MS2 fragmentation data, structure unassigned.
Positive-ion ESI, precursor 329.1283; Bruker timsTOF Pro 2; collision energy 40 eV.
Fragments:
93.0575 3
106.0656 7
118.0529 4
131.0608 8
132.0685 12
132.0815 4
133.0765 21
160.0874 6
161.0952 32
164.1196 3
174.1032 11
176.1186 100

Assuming [M+H]+, subtracting the adduct gives 329.1283 - 1.0073 = 328.1210 Da for the neutral.
Q: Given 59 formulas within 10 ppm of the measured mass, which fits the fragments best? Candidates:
C11H14F2N8O2 +0.7 ppm, 100%
C13H20N4O4S +1.5 ppm, 100%
C16H17ClN6 +2.1 ppm, 100%
C14H16N8S -2.6 ppm, 100%
C15H22Cl2N4 -3.4 ppm, 100%
In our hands C16H17ClN6 and C14H16N8S covered the product ions equally; we went with C16H17ClN6 (+2.1 ppm, RDBE 11).
Peak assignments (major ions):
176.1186 C10H14N3+, loss of C6H4ClN3
174.1032 C10H12N3+, loss of C6H6ClN3
161.0952 C9H11N3+, loss of C7H7ClN3
160.0874 C9H10N3+, loss of C7H8ClN3
133.0765 C8H9N2+, loss of C8H9ClN4
132.0685 C8H8N2+, loss of C8H10ClN4
131.0608 C8H7N2+, loss of C8H11ClN4
118.0529 C7H6N2+, loss of C9H12ClN4
Q: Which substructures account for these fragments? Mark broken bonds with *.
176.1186 *CCCC(*)c1ccc(N(C)C)nn1
161.0952 *CCC(*)c1ccc(N(C)C)nn1
160.0874 *CCC(*)c1ccc(N(C)C)nn1
These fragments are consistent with 5-chloro-6-{2-[6-(dimethylamino)pyridazin-3-yl]pyrrolidin-1-yl}pyridine-3-carbonitrile, C16H17ClN6 (CN(C)c1ccc(C2CCCN2c2ncc(C#N)cc2Cl)nn1).
